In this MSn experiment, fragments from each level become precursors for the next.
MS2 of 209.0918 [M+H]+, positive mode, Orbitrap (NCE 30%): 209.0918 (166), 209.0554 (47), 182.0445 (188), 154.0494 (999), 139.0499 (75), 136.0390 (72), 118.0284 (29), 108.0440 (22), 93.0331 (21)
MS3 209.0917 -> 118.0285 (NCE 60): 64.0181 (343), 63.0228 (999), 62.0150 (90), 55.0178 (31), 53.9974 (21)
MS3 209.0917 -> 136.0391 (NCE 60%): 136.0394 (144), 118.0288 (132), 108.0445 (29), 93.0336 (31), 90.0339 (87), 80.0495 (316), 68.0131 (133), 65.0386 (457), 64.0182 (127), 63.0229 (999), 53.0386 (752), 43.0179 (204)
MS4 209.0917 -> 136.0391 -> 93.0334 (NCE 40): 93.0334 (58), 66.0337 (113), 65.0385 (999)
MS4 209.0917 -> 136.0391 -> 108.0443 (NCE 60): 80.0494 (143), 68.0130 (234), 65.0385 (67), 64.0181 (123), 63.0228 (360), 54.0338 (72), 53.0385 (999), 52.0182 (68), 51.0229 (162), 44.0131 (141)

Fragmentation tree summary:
C10H13N2O3+ -(C3H9NO2)-> C7H4NO+
C10H13N2O3+ -(C3H7NO)-> C7H6NO2+ -(CHNO)-> C6H5O+
C10H13N2O3+ -(C3H7NO)-> C7H6NO2+ -(CO)-> C6H6NO+
{"formula": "C10H12N2O3", "name": "6-(dimethylcarbamoyl)-2-methylpyridine-3-carboxylic acid", "smiles": "Cc1nc(C(=O)N(C)C)ccc1C(=O)O"}
